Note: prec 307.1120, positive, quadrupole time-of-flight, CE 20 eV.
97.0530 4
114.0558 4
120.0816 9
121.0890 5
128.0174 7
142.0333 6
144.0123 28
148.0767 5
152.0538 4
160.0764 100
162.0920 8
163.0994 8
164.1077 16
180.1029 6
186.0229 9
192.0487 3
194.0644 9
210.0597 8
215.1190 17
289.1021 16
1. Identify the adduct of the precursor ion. [M+H]+
2. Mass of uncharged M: 306.1038
3. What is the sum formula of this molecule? C15H18N2O3S
4. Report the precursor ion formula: C15H19N2O3S+
5. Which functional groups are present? amide; benzene ring
6. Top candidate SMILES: Cc1cc(CS(=O)CC(=O)Nc2c(C)cccc2C)no1
